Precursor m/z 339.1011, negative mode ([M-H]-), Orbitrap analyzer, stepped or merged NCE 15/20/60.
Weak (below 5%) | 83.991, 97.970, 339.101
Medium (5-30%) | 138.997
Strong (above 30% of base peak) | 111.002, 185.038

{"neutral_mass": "340.1093", "precursor_ion": "C15H19N2O5S-", "fragments": "185.038 C7H9N2O2S-; 138.997 C5H3N2OS-; 111.002 C4H3N2S-", "formula": "C15H20N2O5S", "rdbe": "7", "groups": "carboxylic acid, ester, amide, thiazole", "smiles": "CCOC(=O)c1sc(NC(=O)C2CCCCC2C(=O)O)nc1C", "name": "2-({[5-(ethoxycarbonyl)-4-methyl-1,3-thiazol-2-yl]amino}carbonyl)cyclohexanecarboxylic acid"}
